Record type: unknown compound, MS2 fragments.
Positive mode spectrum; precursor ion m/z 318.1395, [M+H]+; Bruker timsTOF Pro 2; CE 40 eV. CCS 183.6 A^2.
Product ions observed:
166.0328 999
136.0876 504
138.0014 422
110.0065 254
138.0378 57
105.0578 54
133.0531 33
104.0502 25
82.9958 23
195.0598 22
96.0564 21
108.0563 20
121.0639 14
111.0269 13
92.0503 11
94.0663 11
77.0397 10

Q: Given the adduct [M+H]+, what is the neutral mass? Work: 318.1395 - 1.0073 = 317.1322 Da.
40 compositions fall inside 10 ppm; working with C15H19N5OS (+3.8 ppm; RDBE 9).
Annotated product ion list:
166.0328 C8H8NOS+, loss of C7H12N4
138.0378 C7H8NS+, loss of C8H12N4O
138.0014 C6H4NOS+, loss of C9H16N4
136.0876 C7H10N3+, loss of C8H10N2OS
110.0065 C5H4NS+, loss of C10H16N4O
Interpreted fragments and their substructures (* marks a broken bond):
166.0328 *C(=O)c1ccc(SCC)nc1
138.0378 *c1ccc(SCC)nc1
138.0014 *Sc1ccc(C(*)=O)cn1
136.0876 *CCc1nncn1C1CC1
Confirmed: CCSc1ccc(C(=O)NCCc2nncn2C2CC2)cn1 (C15H19N5OS).
